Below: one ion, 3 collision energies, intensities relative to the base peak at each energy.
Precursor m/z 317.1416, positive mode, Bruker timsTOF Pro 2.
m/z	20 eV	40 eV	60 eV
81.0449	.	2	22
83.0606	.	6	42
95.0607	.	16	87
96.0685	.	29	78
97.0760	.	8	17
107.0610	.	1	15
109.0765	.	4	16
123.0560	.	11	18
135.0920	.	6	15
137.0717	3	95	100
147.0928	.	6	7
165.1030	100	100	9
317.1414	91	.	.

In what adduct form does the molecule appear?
[M+H]+
Peak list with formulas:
135.0920 C8H11N2+, 109.0765 C6H9N2+, 97.0760 C5H9N2+, 96.0685 C5H8N2+, 95.0607 C5H7N2+, 83.0606 C4H7N2+, 81.0449 C4H5N2+
Which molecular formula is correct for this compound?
C16H17FN4O2
Annotated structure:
Cn1ccnc1C1OCCCC1Nc1nc2cc(F)ccc2o1
Name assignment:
5-fluoro-N-[(2S,3S)-2-(1-methyl-1H-imidazol-2-yl)oxan-3-yl]-1,3-benzoxazol-2-amine
